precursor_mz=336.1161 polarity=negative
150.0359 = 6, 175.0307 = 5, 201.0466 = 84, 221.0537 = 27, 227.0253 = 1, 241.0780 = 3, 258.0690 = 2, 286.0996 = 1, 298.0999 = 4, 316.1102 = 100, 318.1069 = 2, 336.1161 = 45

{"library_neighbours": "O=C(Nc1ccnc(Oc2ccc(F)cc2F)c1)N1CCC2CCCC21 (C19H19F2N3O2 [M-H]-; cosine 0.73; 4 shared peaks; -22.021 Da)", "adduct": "[M-H]-", "formula": "C16H17F2N3O3", "fragments": "316.1102 C16H15FN3O3-; 298.0999 C16H13FN3O2-; 221.0537 C11H7F2N2O-; 201.0466 C11H6FN2O-", "smiles": "CC(CO)N(C)C(=O)Nc1ccnc(Oc2ccc(F)cc2F)c1", "instrument": "Bruker timsTOF Pro 2", "collision_energy": "20 eV", "ccs": "182.1"}
